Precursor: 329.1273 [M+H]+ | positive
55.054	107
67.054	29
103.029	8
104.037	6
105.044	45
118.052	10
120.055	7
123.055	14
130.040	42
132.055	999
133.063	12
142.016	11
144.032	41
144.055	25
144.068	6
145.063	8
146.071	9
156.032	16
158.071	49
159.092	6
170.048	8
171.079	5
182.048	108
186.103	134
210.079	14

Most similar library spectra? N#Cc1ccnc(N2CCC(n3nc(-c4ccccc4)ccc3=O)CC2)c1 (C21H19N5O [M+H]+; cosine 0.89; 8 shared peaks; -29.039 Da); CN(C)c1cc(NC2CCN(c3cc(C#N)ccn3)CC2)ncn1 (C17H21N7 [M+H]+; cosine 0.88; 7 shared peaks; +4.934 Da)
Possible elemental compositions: C16H17ClN6 (-0.9 ppm), C13H26ClFN2S2 (-3.0 ppm), C19H15F3N2 (+3.9 ppm); 28 CHNOPSFCl formulas within 5 ppm
Empirical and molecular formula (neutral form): C16H17ClN6
What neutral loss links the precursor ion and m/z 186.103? C5H6ClN3
Rings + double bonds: 11
What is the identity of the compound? 4-{4-[(5-chloropyrimidin-2-yl)(methyl)amino]piperidin-1-yl}pyridine-2-carbonitrile
Top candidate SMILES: CN(c1ncc(Cl)cn1)C1CCN(c2ccnc(C#N)c2)CC1
Which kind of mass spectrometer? Orbitrap ID-X
Which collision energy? NCE 60%
